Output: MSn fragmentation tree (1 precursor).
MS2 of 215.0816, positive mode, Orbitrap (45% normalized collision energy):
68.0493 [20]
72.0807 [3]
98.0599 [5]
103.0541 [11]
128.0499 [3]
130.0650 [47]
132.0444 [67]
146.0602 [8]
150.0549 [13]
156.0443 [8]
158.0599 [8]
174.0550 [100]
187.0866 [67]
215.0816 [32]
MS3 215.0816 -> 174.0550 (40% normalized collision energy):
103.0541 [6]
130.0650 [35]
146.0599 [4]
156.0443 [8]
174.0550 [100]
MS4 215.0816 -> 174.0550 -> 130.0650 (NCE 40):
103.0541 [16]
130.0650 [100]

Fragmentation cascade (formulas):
C12H11N2O2+ -(C2H3N)-> C10H8NO2+ -(CO2)-> C9H8N+
{"adduct": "[M+H-H2O]+", "formula": "C12H12N2O3", "smiles": "Cn1c(CCC(=O)O)nc2ccccc2c1=O"}
